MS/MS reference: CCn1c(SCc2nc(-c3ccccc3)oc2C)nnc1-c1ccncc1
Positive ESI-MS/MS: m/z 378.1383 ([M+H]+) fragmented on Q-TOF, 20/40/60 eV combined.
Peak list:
[77.039, 2] (C6H5+)
[104.050, 44]
[118.054, 2]
[172.077, 100] (C11H10NO+)
[179.039, 19] (C7H7N4S+)
[207.071, 16] (C9H11N4S+)
[378.139, 10] (C20H20N5OS+)
